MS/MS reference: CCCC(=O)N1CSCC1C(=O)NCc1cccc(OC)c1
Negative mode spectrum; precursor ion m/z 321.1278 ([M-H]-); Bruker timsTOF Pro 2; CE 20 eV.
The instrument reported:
m/z 112.0771 ; intensité 5 "C6H10NO-" | 203.0814 ; intensité 5 "C11H11N2O2-" | 205.0983 ; intensité 100 "C11H13N2O2-" | 206.1185 ; intensité 42 | 217.0988 ; intensité 2 "C12H13N2O2-" | 222.0599 ; intensité 91 "C11H12NO2S-" | 251.0852 ; intensité 78 "C12H15N2O2S-" | 275.1404 ; intensité 20 "C15H19N2O3-" | 321.1272 ; intensité 7 "C16H21N2O3S-"
Collision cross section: 176.3
